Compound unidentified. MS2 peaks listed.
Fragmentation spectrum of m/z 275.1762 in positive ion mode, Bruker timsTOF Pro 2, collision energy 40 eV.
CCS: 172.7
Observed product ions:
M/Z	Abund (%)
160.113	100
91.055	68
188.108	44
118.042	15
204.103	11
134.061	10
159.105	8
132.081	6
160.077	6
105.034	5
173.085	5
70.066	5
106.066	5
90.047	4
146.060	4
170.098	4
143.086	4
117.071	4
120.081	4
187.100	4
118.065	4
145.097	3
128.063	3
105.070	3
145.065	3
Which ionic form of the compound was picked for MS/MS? [M+H]+
Which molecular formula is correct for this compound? C16H22N2O2
Best-matching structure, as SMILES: CC(C)C(=O)NCc1ccc(C(=O)N2CCCC2)cc1
What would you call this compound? 2-methyl-N-{[4-(pyrrolidine-1-carbonyl)phenyl]methyl}propanamide
